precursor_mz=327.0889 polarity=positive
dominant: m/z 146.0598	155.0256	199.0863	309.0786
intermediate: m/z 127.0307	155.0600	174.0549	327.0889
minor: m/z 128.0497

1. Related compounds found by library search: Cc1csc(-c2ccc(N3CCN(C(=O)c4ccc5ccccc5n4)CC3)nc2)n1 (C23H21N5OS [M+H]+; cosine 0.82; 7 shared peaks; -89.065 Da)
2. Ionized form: [M+H]+
3. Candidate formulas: C14H13F3N4S (+1.0 ppm), C18H15ClN2O2 (-1.8 ppm), C11H15ClN8S (-3.9 ppm); 38 CHNOPSFCl formulas within 5 ppm
4. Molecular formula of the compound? C18H15ClN2O2
5. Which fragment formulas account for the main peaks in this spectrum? 309.0786 C18H14ClN2O+; 199.0863 C12H11N2O+; 146.0598 C9H8NO+
6. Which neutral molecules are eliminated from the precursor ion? H2O (water) to 309.0786
7. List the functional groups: amide, benzene ring, pyridine, aryl chloride
8. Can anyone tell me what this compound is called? N-[2-(4-chlorophenoxy)ethyl]-2-quinolinecarboxamide
9. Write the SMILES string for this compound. O=C(NCCOc1ccc(Cl)cc1)c1ccc2ccccc2n1
10. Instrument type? Orbitrap ID-X
11. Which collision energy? 30% (normalized)
